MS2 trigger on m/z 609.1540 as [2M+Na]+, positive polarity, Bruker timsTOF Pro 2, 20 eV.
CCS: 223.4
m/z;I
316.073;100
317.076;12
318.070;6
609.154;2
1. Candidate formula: C15H16ClNO3
